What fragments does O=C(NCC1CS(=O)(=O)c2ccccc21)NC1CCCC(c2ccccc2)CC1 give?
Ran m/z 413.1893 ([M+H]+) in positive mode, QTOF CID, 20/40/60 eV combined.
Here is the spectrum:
strong (>30%): 198.0593 [C9H12NO2S+]
medium (5-30%): 91.0547 [C7H7+] 116.0624 [C9H8+] 117.0703 [C9H9+] 135.0268 [C8H7S+] 151.0218 [C8H7OS+] 181.0324 [C9H9O2S+]
weak (<5%): 115.0548 [C9H7+] 123.0268 [C7H7S+] 134.0190 [C8H6S+] 163.0219 [C9H7OS+] 413.1894 [C23H29N2O3S+]
